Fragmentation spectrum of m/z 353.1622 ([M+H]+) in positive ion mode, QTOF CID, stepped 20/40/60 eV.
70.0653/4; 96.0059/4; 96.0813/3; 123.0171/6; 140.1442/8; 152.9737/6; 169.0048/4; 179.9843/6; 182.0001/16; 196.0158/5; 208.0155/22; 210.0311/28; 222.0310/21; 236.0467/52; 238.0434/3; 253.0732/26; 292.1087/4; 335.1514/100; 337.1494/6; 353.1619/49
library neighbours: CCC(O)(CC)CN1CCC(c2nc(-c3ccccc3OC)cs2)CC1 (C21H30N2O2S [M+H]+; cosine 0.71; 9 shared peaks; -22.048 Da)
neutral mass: 352.1545
formula: C14H23F3N4OS
groups: alcohol, tertiary amine, trifluoromethyl
smiles: CCC(O)(CC)CN1CCCN(c2nnc(C(F)(F)F)s2)CC1
